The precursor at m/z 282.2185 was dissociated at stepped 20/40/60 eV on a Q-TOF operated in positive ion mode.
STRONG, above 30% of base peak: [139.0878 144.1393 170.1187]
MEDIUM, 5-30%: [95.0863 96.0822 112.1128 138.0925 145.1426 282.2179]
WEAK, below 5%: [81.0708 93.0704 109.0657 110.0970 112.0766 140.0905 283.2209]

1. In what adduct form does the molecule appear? [M+H]+
2. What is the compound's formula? C15H27N3O2
3. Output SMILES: COCCC1CCN(C(=O)NC2CC3(C2)CC3N)CC1
